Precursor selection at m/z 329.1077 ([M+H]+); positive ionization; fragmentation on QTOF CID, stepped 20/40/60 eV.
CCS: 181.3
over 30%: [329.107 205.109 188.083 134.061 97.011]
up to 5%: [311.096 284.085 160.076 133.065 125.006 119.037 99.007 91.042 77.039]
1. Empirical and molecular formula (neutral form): C16H16N4O2S
2. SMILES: COc1ccc(-c2nc(CNC(=O)Cc3cccs3)n[nH]2)cc1
3. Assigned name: N-{[5-(4-methoxyphenyl)-1H-1,2,4-triazol-3-yl]methyl}-2-(thiophen-2-yl)acetamide
